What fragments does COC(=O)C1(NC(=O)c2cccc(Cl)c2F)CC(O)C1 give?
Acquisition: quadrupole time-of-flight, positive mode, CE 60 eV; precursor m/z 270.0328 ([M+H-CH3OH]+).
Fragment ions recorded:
strong (>30%): 108.984 [C6H2Cl+] 128.990 [C6H3ClF+]
medium (5-30%): 156.984
weak (<5%): 63.045 168.058 222.980
